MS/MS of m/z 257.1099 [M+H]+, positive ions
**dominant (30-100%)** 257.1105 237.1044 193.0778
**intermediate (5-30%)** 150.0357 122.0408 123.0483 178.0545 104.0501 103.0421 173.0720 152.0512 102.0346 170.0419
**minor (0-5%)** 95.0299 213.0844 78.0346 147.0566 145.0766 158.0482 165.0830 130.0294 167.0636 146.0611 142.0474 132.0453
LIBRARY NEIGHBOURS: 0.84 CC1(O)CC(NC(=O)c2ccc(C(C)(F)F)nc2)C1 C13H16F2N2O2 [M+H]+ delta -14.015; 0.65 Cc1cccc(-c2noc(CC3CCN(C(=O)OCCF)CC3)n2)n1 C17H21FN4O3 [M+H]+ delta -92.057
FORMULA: C12H14F2N2O2
FRAGMENTS: 237.1044 C12H14FN2O2+, 123.0483 C7H6FN+, 103.0421 C7H5N+
SMILES: CC(F)(F)c1ccc(C(=O)NC2CC(O)C2)cn1
INSTRUMENT: Bruker timsTOF Pro 2
COLLISION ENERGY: 20/40/60 eV combined
CCS: 159.4
